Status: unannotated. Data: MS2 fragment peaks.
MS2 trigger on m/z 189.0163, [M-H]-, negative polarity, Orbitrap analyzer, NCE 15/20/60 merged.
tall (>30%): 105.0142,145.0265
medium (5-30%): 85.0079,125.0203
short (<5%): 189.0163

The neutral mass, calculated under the [M-H]- assumption, is 189.0163 + 1.0073 = 190.0236 Da.
Against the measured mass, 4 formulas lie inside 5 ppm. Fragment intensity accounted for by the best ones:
C6H10N2OS2 +0.6 ppm, 0%
C6H2N6O2 -1.8 ppm, 55%
C11H4F2O +2.9 ppm, 45%
C8H5F3O2 -3.1 ppm, 91%
The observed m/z 105.0142 matches C7H2F-, which is contained in C8H5F3O2 and absent from C6H2N6O2.
Most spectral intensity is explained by C8H5F3O2; it sits at -3.1 ppm with RDBE 5.
Proposed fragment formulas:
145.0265 C7H4F3-, loss of carbon dioxide (CO2)
125.0203 C7H3F2-, loss of CHFO2
105.0142 C7H2F-, loss of CH2F2O2
85.0079 C7H-, loss of CH3F3O2
Suggested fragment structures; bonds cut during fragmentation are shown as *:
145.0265 *c1ccc(C(F)F)cc1F
Candidate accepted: O=C(O)c1ccc(C(F)F)cc1F, C8H5F3O2.
